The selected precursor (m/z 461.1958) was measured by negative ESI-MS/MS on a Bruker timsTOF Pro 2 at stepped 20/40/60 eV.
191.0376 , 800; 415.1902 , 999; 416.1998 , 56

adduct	[M+HCOO]-
candidate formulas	C22H29ClN4O2 (-0.7 ppm), C16H33FN2O7S (-4.0 ppm), C15H34ClN4O5P (+5.0 ppm), C18H22F2N10 (-5.0 ppm), C17H27ClF2N8 (-9.4 ppm); 118 CHNOPSFCl formulas within 10 ppm
formula	C22H29ClN4O2
groups	amide; benzene ring; piperidine; pyrazole; aryl chloride
smiles	n1(C(c2ccccc2Cl)C(C)NC(=O)C2CCN(C(=O)C(C)C)CC2)cccn1
name	N-[1-(2-chlorophenyl)-1-(1H-pyrazol-1-yl)propan-2-yl]-1-(2-methylpropanoyl)piperidine-4-carboxamide
